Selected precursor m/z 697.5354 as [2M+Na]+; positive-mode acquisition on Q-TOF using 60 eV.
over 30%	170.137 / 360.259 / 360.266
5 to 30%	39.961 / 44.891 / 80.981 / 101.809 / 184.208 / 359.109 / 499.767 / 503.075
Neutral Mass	337.2729
Formula	C19H35N3O2
Smiles	CN(C)C1CCCC(NC(=O)N2CC(O)CC2C2CCCCC2)C1
Name	2-cyclohexyl-N-[3-(dimethylamino)cyclohexyl]-4-hydroxypyrrolidine-1-carboxamide
